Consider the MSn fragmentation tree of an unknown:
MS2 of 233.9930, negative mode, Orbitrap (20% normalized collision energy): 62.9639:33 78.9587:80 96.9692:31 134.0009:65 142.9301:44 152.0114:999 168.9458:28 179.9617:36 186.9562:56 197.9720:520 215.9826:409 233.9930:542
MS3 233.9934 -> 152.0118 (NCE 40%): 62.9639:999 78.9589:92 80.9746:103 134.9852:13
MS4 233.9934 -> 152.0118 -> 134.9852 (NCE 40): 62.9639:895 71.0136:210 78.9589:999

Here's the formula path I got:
C3H10NO7P2- -(H3O3P)-> C3H7NO4P- -(H3N)-> C3H4O4P-
Which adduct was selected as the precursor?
[M-H]-
What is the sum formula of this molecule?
C3H11NO7P2
To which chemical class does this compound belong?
Organic phosphonic acids and derivatives / Bisphosphonates
Give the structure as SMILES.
NCCC(O)(P(=O)(O)O)P(=O)(O)O
Assigned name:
Pamidronic acid
